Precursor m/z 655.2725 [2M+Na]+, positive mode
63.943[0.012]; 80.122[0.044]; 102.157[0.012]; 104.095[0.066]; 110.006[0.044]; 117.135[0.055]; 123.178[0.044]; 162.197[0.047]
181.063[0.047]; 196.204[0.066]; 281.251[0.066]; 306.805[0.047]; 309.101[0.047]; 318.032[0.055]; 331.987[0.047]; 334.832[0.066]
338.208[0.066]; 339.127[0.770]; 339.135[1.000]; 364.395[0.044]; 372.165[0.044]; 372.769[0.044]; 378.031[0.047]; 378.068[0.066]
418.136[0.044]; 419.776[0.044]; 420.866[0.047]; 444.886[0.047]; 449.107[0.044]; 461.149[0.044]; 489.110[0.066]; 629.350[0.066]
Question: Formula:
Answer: C17H20N2O4
Question: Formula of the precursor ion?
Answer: C34H40N4NaO8+
Question: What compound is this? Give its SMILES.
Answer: Cc1cnc(-c2ccccc2NC(=O)COCC2CCCO2)o1
Question: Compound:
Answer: N-[2-(5-methyl-1,3-oxazol-2-yl)phenyl]-2-[(oxolan-2-yl)methoxy]acetamide
Question: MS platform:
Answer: Bruker timsTOF Pro 2
Question: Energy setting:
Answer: stepped 20/40/60 eV
Question: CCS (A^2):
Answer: 233.8
